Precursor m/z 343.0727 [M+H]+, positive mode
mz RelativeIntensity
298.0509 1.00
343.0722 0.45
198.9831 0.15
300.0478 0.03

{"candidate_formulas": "C14H16Cl2N4O2 (+1.1 ppm), C12H17ClF6S (+3.1 ppm), C12H11F5N2O4 (+4.5 ppm), C7H18ClF2N4O5P (-5.0 ppm), C15H10F4N2O3 (+7.8 ppm); 119 CHNOPSFCl formulas within 10 ppm", "formula": "C14H16Cl2N4O2", "smiles": "CC1OCCN(Cc2cn3cc(Cl)cc(Cl)c3n2)C1C(N)=O", "instrument": "Bruker timsTOF Pro 2", "collision_energy": "20 eV", "ccs": "172.7"}
